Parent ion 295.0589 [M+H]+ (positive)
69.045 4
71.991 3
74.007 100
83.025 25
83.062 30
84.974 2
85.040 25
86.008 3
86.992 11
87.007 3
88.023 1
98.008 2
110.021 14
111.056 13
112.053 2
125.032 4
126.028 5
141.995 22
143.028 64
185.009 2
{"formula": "C8H9F3N6OS", "fragments": "111.056 C5H7N2O+; 85.040 C3H5N2O+; 83.062 C4H7N2+; 83.025 C3H3N2O+; 69.045 C3H5N2+", "smiles": "Cc1noc(C(C)Sc2nnnn2CC(F)(F)F)n1", "name": "5-{[1-(3-methyl-1,2,4-oxadiazol-5-yl)ethyl]sulfanyl}-1-(2,2,2-trifluoroethyl)-1H-1,2,3,4-tetrazole", "instrument": "Bruker timsTOF Pro 2", "collision_energy": "40 eV", "ccs": "154.5"}
